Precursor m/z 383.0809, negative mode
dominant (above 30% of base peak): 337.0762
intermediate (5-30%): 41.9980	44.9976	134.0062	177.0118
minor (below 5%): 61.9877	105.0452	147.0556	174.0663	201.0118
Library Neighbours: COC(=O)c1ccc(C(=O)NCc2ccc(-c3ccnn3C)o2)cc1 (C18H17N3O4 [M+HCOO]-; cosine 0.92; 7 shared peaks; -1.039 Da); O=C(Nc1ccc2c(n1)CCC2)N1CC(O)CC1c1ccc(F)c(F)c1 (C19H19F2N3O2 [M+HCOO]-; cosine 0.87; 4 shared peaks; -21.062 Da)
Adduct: [M+HCOO]-
Candidate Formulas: C16H18O6S (+0.9 ppm), C9H15F5N4O2S (-2.6 ppm), C17H14N4O2S (-3.1 ppm); 51 CHNOPSFCl formulas within 5 ppm
Formula: C17H14N4O2S
Precursor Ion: C18H15N4O4S-
Smiles: Cn1nccc1-c1ccc(CNC(=O)c2ccc3ncsc3c2)o1
Instrument: Orbitrap ID-X
Collision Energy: merged NCE 15/20/60
